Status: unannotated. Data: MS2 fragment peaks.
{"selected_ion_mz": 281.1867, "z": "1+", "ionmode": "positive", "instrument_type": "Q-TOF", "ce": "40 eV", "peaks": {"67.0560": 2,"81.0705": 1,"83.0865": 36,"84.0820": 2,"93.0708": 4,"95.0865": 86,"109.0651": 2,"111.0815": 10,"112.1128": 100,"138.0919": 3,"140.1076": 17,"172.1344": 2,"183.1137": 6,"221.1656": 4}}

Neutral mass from [M+H]+: 281.1867 - 1.0073 = 280.1794 Da.
My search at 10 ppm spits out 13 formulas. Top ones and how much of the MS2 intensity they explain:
C15H24N2O3 +2.6 ppm, 49%
C9H25N6O2P +6.3 ppm, 47%
C8H21FN8O2 +8.1 ppm, 46%
The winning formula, C15H24N2O3, shows a +2.6 ppm deviation and RDBE 5.
Assign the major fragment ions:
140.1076 C8H14NO+, loss of C7H11NO2
112.1128 C7H14N+, loss of C8H11NO3
111.0815 C7H11O+, loss of C8H14N2O2
95.0865 C7H11+, loss of C8H14N2O3
83.0865 C6H11+, loss of C9H14N2O3
Q: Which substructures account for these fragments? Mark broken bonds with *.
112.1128 *NCC1(*)CCCCC1
111.0815 *C(=O)C1(*)CCCCC1
95.0865 *CC1(*)CCCCC1
83.0865 *C1(*)CCCCC1
All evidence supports C15H24N2O3 with the connectivity O=C(OC)C1(CNC(=O)NC2CC=CC2)CCCCC1.
